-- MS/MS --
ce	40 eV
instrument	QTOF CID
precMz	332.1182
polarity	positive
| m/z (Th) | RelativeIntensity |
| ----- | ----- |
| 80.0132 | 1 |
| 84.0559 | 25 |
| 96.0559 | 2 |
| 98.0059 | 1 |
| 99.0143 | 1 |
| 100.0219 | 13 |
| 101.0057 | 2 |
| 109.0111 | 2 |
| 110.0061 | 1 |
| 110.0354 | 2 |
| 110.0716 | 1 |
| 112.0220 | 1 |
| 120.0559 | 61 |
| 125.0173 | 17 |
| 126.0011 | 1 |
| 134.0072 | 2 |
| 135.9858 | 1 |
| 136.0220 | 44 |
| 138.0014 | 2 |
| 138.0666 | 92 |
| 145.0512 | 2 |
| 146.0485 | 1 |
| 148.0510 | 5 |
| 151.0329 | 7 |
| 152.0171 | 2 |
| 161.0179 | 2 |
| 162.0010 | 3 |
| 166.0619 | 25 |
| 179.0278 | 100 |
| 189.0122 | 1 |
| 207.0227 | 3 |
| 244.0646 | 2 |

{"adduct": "[M+H]+", "neutral_mass": "331.1103", "formula": "C15H17N5O2S", "rdbe": "10", "groups": "amide, thiophene, pyrazole", "smiles": "CC(C)n1nccc1NC(=O)CCc1nc(-c2ccsc2)no1"}
